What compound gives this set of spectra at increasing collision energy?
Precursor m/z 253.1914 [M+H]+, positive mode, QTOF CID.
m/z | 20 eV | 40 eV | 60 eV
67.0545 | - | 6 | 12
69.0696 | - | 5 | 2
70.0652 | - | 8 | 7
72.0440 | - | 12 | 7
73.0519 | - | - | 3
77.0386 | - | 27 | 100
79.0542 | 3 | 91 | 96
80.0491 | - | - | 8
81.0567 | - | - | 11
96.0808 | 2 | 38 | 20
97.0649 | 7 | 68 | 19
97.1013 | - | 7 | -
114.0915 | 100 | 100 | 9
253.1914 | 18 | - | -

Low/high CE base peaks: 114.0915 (C6H12NO+) / 77.0386 (C6H5+).
Q: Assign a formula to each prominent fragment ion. 114.0915 C6H12NO+; 97.0649 C6H9O+; 96.0808 C6H10N+; 81.0567 C5H7N+; 79.0542 C6H7+; 77.0386 C6H5+; 72.0440 C3H6NO+; 67.0545 C5H7+. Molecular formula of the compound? C14H24N2O2. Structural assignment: O=C(NC1CCCCCC1)NC1CC2CCC1O2.
